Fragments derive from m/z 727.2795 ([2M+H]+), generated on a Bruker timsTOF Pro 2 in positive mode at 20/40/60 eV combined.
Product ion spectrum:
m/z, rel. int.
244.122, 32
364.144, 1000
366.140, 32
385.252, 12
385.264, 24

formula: C16H21N5O3S
smiles: COC(=O)C1CCn2c(nnc2-c2sc(N3CCOCC3)nc2C)C1
